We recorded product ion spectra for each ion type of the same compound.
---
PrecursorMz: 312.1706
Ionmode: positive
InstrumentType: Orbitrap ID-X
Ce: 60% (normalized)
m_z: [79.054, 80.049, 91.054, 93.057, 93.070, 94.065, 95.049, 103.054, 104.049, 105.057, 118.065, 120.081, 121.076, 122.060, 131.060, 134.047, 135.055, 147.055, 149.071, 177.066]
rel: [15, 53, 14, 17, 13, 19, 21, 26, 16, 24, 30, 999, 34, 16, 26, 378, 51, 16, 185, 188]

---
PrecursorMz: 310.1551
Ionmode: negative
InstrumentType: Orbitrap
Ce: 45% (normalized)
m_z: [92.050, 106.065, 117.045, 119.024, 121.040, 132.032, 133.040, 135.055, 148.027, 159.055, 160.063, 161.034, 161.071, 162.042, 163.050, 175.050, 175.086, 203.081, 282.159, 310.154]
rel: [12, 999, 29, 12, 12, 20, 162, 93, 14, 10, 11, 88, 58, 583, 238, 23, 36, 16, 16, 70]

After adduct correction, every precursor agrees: 311.1633 from 312.1706 as [M+H]+; 311.1624 from 310.1551 as [M-H]-.
Question: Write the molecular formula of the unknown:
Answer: C18H21N3O2
Question: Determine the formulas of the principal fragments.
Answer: from the [M+H]+ precursor, 177.066 C9H9N2O2+; 149.071 C8H9N2O+; 134.047 C7H6N2O+; 120.081 C8H10N+; 80.049 C5H6N+
Question: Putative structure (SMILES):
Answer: CN(CCCNc1cccc2c1NC(=O)CO2)c1ccccc1
